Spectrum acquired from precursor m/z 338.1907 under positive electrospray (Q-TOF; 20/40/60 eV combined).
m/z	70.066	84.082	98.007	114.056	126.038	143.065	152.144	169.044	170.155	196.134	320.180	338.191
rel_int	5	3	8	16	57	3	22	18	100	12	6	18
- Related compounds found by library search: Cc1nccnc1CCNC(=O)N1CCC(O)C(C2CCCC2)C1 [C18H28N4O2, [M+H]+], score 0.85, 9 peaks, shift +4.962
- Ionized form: [M+H]+
- Possible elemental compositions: C17H27N3O2S (+3.0 ppm), C15H29FNO4P (+4.7 ppm), C14H25F2N3O4 (+6.3 ppm); 28 CHNOPSFCl formulas within 10 ppm
- Empirical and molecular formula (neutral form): C17H27N3O2S
- Which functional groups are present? alcohol; urea; pyrrolidine; thiazole
- Identify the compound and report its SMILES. CCC(NC(=O)N1CCCC1C1CCCCC1O)c1nccs1
